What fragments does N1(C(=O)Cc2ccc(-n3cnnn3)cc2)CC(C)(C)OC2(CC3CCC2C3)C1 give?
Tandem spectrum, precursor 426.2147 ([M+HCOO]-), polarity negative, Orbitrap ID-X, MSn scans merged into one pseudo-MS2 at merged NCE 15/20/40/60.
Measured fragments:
Weak: 130.0298 [C8H4NO-], 147.0564, 352.2029 | Medium: 129.0457, 130.0533, 175.0509, 325.1924, 380.1509 | Strong: 44.9977, 157.0406, 380.2091 [C21H26N5O2-]
